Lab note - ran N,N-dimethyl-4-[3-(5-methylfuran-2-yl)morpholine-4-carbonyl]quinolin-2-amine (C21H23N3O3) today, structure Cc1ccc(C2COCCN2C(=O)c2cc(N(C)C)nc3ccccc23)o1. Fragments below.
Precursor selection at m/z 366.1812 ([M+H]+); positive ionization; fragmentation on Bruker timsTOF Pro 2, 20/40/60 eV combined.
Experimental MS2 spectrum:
# Product m/z	Abundance
130.0653	7
143.0730	5
144.0804	3
157.0852	11
171.0926	15
172.0996	22
173.1072	14
186.1155	39
199.1144	17
201.1026	3
242.1291	7
366.1828	100
Collision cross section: 188.7
